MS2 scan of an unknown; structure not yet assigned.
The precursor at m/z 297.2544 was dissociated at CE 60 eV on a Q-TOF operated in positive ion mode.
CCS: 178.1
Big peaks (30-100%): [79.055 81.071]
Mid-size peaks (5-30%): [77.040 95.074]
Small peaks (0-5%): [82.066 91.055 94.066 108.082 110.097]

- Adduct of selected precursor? [M+H]+
- MolecularFormula: C17H32N2O2
- Canonical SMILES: CC(C)COC1CC(N(CC(N)=O)C2CCCC2)C1(C)C
